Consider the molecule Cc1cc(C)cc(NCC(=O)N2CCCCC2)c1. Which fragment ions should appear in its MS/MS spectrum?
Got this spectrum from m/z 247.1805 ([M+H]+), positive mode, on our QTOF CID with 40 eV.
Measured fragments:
LARGE, above 30% of base peak: 134.097 [C9H12N+] | MEDIUM, 5-30%: 86.097 [C5H12N+],91.055 [C7H7+],105.070 [C8H9+],106.076 [C8H10+],107.086 [C8H11+] | SMALL, below 5%: 77.039 [C6H5+],79.055,103.055 [C8H7+],119.073 [C8H9N+],121.089 [C8H11N+]
